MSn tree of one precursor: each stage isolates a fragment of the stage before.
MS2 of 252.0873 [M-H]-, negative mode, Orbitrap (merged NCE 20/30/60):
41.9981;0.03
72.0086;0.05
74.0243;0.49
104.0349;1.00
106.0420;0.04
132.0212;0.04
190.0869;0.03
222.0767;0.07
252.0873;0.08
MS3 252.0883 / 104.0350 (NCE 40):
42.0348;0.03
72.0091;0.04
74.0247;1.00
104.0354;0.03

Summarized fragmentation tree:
C12H14NO5-, minus C9H8O2 gives C3H6NO3-
{"formula": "C12H15NO5", "smiles": "COc1ccc(CC(=O)NC(CO)C(=O)O)cc1"}
